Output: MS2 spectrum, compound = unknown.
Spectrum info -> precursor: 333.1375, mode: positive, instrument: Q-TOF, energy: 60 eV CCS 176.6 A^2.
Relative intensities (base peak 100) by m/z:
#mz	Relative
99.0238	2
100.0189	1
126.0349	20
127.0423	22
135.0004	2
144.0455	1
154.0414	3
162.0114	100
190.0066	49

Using [M+H]+, the arithmetic 333.1375 - 1.0073 gives 332.1302 Da for M.
65 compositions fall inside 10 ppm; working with C18H21ClN2O2 (+3.2 ppm; RDBE 9).
Proposed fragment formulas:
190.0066 C10H5ClNO+, loss of C8H17NO
162.0114 C9H5ClN+, loss of C9H17NO2
127.0423 C9H5N+, loss of C9H17ClNO2
126.0349 C9H4N+, loss of C9H18ClNO2
Candidate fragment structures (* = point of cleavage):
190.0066 *C(=O)c1ccc(Cl)c2cccnc12
162.0114 *c1ccc(Cl)c2cccnc12
127.0423 *c1ccc(*)c2ncccc12
126.0349 *c1ccc(*)c2ncccc12
Conclusion: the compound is CC(C)C1(CO)CCN(C(=O)c2ccc(Cl)c3cccnc23)C1, formula C18H21ClN2O2.
